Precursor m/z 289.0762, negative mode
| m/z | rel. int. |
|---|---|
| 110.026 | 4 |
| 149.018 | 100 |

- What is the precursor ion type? [M-H]-
- Formula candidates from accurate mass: C13H14N4O2S (-0.9 ppm), C9H16F2O8 (+7.4 ppm), C12H16ClF5 (-8.9 ppm); 49 CHNOPSFCl formulas within 10 ppm
- What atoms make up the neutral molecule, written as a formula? C13H14N4O2S
- Which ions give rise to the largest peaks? 149.018 C7H5N2S-; 110.026 C5H4NO2-
- Propose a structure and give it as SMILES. NC(=O)C1CN(c2nc3ccccc3s2)CC1C(N)=O
- What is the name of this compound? 1-(1,3-benzothiazol-2-yl)pyrrolidine-3,4-dicarboxamide
- Instrument: Bruker timsTOF Pro 2
- Collision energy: 40 eV
- Collision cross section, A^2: 166.2
